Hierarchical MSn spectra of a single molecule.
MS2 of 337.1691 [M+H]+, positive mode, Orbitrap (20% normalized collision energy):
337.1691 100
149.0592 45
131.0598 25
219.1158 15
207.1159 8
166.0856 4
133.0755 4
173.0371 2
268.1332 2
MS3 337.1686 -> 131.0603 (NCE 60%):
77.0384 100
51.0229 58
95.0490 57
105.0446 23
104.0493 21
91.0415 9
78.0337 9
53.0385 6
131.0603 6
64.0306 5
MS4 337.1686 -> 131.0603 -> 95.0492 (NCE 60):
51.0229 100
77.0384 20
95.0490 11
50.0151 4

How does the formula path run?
C16H25N4O2S+ -(C8H18N2O2S)-> C8H7N2+
Q: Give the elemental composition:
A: C16H24N4O2S
Q: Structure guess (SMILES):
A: C1CN(Cc2nc3ccccc3[nH]2)CCN1S(=O)(=O)CCCC
